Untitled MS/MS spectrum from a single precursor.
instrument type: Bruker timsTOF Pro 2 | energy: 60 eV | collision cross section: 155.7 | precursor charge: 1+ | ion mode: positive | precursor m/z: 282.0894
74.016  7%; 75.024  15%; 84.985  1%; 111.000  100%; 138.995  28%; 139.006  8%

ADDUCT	[M+H]+
FORMULA	C14H16ClNO3
SMILES	CC(CN(C(=O)c1ccccc1Cl)C1CC1)C(=O)O
NAME	3-[1-(2-chlorophenyl)-N-cyclopropylformamido]-2-methylpropanoic acid
